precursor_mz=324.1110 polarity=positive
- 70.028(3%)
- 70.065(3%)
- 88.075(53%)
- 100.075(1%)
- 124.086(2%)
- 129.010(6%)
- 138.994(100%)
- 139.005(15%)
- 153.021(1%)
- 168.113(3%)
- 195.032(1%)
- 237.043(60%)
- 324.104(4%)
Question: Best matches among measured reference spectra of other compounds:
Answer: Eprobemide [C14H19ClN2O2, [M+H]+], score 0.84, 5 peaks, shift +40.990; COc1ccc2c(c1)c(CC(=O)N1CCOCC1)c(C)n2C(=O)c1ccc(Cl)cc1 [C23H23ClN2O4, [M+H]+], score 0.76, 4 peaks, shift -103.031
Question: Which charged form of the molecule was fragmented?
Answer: [M+H]+
Question: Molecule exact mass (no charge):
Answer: 323.1037
Question: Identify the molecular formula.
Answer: C15H18ClN3O3
Question: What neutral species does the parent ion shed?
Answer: C4H9NO (morpholine) to 237.043
Question: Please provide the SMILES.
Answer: CC(CC(=O)N1CCOCC1)=NNC(=O)c1ccc(Cl)cc1
Question: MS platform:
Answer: Orbitrap ID-X
Question: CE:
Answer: NCE 15/20/60 merged
